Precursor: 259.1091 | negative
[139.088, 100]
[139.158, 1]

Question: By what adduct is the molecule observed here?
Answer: [M-H]-
Question: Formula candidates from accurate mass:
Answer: C14H16N2O3 (+1.1 ppm), C8H17N6O2P (+5.1 ppm), C12H21O4P (-5.3 ppm); 18 CHNOPSFCl formulas within 10 ppm
Question: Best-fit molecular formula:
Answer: C14H16N2O3
Question: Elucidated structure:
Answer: c1(C(=O)O)cccc(-c2noc(CC(C)(C)C)n2)c1
Question: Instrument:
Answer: Bruker timsTOF Pro 2
Question: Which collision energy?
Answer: 40 eV
Question: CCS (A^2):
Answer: 174.3
